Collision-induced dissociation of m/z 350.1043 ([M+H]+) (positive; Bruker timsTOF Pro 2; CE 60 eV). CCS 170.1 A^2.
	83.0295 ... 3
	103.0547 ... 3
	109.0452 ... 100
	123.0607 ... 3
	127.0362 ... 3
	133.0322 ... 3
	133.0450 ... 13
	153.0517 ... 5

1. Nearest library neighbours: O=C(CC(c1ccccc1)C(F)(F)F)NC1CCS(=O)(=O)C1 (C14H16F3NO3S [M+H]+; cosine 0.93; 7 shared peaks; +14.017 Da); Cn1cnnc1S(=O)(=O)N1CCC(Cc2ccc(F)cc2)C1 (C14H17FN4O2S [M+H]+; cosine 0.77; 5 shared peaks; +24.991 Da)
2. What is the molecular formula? C15H18F3NO3S
3. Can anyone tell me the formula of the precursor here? C15H19F3NO3S+
4. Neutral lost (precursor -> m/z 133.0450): C6H13F2NO3S
5. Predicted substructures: amide, sulfone, benzene ring, trifluoromethyl
6. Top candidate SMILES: c1cccc(C(CC(=O)NC2(C)CCS(=O)(=O)C2)C(F)(F)F)c1
